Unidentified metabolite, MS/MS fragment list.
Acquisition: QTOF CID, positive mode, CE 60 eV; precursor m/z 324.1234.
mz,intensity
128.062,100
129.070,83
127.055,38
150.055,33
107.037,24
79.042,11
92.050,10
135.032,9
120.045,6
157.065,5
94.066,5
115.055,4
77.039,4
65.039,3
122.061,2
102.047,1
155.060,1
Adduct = [M+H]+
Neutral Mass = 323.1158
Precursor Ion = C19H18NO4+
Fragments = 129.070 C10H9+, 128.062 C10H8+, 127.055 C10H7+
Formula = C19H17NO4
Rdbe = 12
Groups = carboxylic acid, amide, methoxy, benzene ring
Name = 4-{1H,1aH,6H,6aH-cyclopropa[a]indene-1-amido}-2-methoxybenzoic acid
Smiles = COc1cc(NC(=O)C2C3Cc4ccccc4C32)ccc1C(=O)O
